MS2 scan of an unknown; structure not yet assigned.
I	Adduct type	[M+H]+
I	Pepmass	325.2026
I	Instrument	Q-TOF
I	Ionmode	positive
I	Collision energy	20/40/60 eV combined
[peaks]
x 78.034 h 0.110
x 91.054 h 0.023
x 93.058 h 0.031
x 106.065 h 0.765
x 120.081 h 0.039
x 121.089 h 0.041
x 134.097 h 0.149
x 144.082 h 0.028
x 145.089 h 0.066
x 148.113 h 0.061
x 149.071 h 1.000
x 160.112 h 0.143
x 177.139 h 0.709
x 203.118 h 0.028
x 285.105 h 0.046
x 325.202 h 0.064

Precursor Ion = C19H25N4O+
Fragments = 177.139 C11H17N2+, 160.112 C11H14N+, 149.071 C8H9N2O+, 134.097 C9H12N+, 106.065 C7H8N+
Formula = C19H24N4O
Rdbe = 10
Groups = aniline nitrogen, urea, benzene ring, pyridine
Smiles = C(CNC(=O)N1Cc2ccccc2N(C)CC1C)c1ccccn1
Name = 1,3-dimethyl-N-[2-(pyridin-2-yl)ethyl]-2,3,4,5-tetrahydro-1H-1,4-benzodiazepine-4-carboxamide
